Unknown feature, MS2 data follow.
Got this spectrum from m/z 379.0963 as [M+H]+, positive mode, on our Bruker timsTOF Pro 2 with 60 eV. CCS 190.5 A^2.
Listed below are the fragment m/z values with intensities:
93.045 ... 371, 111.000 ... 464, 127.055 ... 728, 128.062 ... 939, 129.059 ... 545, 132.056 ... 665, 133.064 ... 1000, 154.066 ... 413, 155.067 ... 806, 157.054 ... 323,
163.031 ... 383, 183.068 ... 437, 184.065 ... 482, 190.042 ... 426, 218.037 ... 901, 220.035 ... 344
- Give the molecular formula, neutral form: C20H15ClN4O2
- Which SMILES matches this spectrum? Clc1ccccc1Oc1ccc(NC(=O)c2ccc3nnc(C)n3c2)cc1
- Can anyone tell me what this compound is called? N-[4-(2-chlorophenoxy)phenyl]-3-methyl-[1,2,4]triazolo[4,3-a]pyridine-6-carboxamide
